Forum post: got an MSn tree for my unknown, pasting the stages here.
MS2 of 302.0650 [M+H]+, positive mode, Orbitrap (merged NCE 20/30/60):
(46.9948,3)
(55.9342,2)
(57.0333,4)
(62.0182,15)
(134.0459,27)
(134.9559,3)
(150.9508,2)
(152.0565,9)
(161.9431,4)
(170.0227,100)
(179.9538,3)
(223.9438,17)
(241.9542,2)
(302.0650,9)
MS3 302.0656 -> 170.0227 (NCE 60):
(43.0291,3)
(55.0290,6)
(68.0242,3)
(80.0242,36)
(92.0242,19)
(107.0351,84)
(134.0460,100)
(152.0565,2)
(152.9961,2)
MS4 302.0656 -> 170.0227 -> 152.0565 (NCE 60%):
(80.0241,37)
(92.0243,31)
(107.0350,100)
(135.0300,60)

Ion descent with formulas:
C10H13ClN5O4+ -(C5H8O4)-> C5H5ClN5+
1. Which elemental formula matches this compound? C10H12ClN5O4
2. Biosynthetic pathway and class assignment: Carbohydrates > Nucleosides > Purine nucleos(t)ides
3. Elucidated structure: Nc1nc(Cl)nc2c1ncn2C1OC(CO)C(O)C1O
4. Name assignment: 2-Chloroadenosine
5. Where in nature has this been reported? Ophiocordyceps sinensis
